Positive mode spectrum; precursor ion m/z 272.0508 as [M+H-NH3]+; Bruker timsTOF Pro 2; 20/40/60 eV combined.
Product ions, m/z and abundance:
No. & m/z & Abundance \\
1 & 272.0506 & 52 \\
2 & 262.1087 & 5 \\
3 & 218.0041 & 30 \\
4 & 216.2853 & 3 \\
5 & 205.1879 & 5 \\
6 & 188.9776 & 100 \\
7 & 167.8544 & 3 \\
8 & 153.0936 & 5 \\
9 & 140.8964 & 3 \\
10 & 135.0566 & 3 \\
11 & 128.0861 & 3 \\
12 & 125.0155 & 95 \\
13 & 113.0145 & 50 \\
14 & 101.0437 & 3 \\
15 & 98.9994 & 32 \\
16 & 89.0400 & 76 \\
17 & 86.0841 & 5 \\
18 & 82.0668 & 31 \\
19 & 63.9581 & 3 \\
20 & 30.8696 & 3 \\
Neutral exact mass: 288.0699. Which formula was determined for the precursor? C12H15ClNO2S+. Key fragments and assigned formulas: 188.9776 C7H6ClO2S+; 125.0155 C7H6Cl+; 89.0400 C7H5+. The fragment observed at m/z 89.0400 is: C7H5+. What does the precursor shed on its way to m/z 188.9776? C5H9N. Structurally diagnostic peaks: 125.0155 = chlorobenzyl. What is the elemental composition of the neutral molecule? C12H17ClN2O2S. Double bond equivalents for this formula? 5. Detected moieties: primary amine; sulfonamide; benzene ring; piperidine; aryl chloride. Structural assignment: NC1CCCN(S(=O)(=O)c2ccc(Cl)cc2C)C1.
